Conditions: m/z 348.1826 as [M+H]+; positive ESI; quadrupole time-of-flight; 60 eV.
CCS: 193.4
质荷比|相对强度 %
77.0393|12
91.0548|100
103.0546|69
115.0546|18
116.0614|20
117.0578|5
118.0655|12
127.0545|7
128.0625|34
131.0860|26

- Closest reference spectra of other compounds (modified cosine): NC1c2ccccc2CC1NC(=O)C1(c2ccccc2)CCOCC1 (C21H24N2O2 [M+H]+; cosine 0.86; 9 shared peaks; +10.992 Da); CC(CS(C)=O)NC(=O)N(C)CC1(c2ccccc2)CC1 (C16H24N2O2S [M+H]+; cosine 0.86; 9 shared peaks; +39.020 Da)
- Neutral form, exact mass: 347.1746
- Empirical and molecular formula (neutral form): C20H21N5O
- For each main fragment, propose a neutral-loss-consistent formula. 131.0860 C10H11+; 128.0625 C10H8+; 118.0655 C8H8N+; 116.0614 C9H8+; 115.0546 C9H7+; 103.0546 C8H7+; 91.0548 C7H7+; 77.0393 C6H5+
- SMILES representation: Cc1ccc(-c2nnn(CC(=O)NCC3(c4ccccc4)CC3)n2)cc1
